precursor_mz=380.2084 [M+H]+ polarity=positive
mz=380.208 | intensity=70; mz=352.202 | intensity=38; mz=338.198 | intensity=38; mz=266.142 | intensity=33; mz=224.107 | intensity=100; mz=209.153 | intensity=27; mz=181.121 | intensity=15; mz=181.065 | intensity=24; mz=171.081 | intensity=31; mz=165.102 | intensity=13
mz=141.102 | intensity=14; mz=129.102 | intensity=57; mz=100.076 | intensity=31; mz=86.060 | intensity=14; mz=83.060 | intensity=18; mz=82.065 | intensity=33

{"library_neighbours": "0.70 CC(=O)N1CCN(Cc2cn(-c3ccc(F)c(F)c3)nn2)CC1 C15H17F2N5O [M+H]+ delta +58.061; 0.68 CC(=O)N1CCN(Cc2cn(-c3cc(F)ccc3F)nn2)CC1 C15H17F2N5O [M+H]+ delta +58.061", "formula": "C21H25N5O2", "fragments": "338.198 C19H24N5O+; 129.102 C6H13N2O+; 82.065 C5H8N+", "neutral_losses": "C2H2O (ketene) to 338.198", "smiles": "O(CCn1cc(CN2CCN(C(C)=O)CC2)nn1)c1cccc2ccccc12", "instrument": "Orbitrap ID-X", "collision_energy": "20% (normalized)"}
